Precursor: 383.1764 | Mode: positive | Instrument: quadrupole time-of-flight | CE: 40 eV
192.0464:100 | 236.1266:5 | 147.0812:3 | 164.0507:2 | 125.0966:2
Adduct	[M+H]+
Formula	C22H23FN2O3
Smiles	CCOc1ccc(C2CCCN2C(=O)c2cc3c(cc2F)NC(=O)CC3)cc1
Name	6-[2-(4-ethoxyphenyl)pyrrolidine-1-carbonyl]-7-fluoro-1,2,3,4-tetrahydroquinolin-2-one
